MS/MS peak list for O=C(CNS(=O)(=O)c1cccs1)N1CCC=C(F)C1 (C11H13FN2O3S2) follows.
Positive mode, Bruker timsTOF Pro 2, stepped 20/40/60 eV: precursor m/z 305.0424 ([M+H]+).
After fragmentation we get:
85.0453 / 7 C5H6F+;
98.9903 / 13;
100.0563 / 9 C5H7FN+;
102.0719 / 8 C5H9FN+;
121.0070 / 8;
146.9573 / 36 C4H3O2S2+;
175.9838 / 8 C5H6NO2S2+;
221.0397 / 100 C7H10FN2O3S+
Collision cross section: 163.9
